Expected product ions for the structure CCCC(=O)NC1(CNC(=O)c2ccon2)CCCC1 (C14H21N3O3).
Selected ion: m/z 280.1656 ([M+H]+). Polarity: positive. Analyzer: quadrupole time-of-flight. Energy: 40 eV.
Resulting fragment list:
77.0389/0.040 | 79.0542/0.268 | 81.0699/1.000 | 82.0288/0.044 | 88.0755/0.144 | 96.0083/0.841 | 98.0972/0.031 | 112.0514/0.022 | 113.0351/0.341 | 125.0350/0.315 | 193.0961/0.051
